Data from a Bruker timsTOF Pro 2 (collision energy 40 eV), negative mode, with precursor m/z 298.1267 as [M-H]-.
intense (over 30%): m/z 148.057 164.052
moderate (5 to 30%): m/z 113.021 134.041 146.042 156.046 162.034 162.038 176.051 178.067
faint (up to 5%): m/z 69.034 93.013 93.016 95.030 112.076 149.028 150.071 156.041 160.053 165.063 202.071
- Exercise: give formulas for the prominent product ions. 178.067 C10H9FNO-; 164.052 C9H7FNO-; 148.057 C9H7FN-; 134.041 C8H5FN-; 113.021 C6H3F2-
- Composition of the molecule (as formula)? C15H19F2NO3
- Annotated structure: O=C(CCc1cc(F)ccc1F)NCC1(O)CCOCC1
